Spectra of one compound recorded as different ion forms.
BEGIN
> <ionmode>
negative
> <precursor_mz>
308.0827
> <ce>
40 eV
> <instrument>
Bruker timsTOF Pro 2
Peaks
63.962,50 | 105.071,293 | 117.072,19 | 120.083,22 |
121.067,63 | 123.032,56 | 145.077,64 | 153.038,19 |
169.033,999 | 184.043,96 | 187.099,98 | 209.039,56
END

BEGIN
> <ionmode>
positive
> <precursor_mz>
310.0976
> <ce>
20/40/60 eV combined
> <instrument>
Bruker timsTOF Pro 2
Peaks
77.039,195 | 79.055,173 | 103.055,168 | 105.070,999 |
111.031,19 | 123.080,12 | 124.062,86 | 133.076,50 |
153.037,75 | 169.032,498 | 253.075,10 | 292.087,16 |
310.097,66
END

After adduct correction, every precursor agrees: 309.0900 from 308.0827 as [M-H]-; 309.0903 from 310.0976 as [M+H]+.
- Formula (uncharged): C12H15N5O3S
- Fragment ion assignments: from the [M+H]+ precursor, 169.032 C8H9O2S+; 124.062 C4H6N5+; 105.070 C8H9+; 103.055 C8H7+; 77.039 C6H5+
- Resolved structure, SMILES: CNC(=O)c1nn[nH]c1NS(=O)(=O)c1ccc(C)c(C)c1
